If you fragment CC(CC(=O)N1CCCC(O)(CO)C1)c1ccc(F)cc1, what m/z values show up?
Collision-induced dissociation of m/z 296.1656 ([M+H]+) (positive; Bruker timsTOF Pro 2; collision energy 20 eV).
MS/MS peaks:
+, <5% at m/z 84.0817 [C5H10N+].
++, 5-30% at m/z 96.0815 [C6H10N+], 123.0611 [C8H8F+].
+++, >30% at m/z 114.0919 [C6H12NO+], 132.1025 [C6H14NO2+], 278.1558 [C16H21FNO2+], 296.1664 [C16H23FNO3+].
Ion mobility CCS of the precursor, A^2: 168.0
